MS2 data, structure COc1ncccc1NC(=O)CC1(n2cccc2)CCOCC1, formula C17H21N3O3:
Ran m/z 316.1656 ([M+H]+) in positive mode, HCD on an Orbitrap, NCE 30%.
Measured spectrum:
strong (>30%): 82.0650 [C5H8N+] 111.0552 [C5H7N2O+] 125.0709 [C6H9N2O+] 164.1071 [C10H14NO+]
medium (5-30%): 81.0698 [C6H9+] 97.0647 [C6H9O+] 125.0597 [C7H9O2+] 150.0913 [C9H12NO+] 151.0502 [C7H7N2O2+] 206.1178 298.1555 [C17H20N3O2+]
